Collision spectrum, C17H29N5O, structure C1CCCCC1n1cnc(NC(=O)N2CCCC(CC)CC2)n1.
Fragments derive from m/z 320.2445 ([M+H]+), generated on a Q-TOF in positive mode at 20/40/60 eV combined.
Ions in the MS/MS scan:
| mass | Height [%] |
| ---: | ---: |
| 320.2451 | 100 |
| 128.1440 | 48 |
| 111.0306 | 37 |
| 238.1669 | 34 |
| 154.1233 | 12 |
| 69.0701 | 7 |
| 193.1087 | 5 |
| 98.0968 | 4 |
| 83.0855 | 3 |
| 84.0810 | 2 |
CCS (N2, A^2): 187.5
